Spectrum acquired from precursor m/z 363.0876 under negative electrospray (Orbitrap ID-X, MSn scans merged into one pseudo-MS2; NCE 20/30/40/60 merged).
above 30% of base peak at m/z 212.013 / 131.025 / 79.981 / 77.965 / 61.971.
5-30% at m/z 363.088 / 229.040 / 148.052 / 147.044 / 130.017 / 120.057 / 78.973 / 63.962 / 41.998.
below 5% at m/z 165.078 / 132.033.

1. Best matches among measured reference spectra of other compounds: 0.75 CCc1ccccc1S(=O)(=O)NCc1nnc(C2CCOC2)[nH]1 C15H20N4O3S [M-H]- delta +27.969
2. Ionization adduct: [M-H]-
3. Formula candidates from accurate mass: C11H20ClF3N4O2S (+0.3 ppm), C19H18F2O3S (+1.1 ppm), C14H16N6O4S (-1.4 ppm), C8H19Cl2FN8O3 (+2.1 ppm), C18H8N10 (+4.2 ppm); 67 CHNOPSFCl formulas within 5 ppm
4. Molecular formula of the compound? C14H16N6O4S
5. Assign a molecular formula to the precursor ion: C14H15N6O4S-
6. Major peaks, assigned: 212.013 C7H6N3O3S-; 148.052 C7H6N3O-; 131.025 C7H3N2O-; 79.981 H2NO2S-; 78.973 HNO2S-; 77.965 NO2S-; 61.971 NOS-; 41.998 CNO-
7. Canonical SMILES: O=c1[nH]c2ccc(S(=O)(=O)NCc3nc(C4CCCO4)n[nH]3)cc2[nH]1
